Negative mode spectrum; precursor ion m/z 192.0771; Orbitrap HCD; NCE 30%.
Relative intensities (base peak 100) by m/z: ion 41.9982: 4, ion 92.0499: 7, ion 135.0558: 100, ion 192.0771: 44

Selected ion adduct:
[M-H]-
Proposed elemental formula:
C9H11N3O2
Enter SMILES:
NCC(=O)Nc1ccc(C(N)=O)cc1
So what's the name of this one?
4-(2-aminoacetamido)benzamide
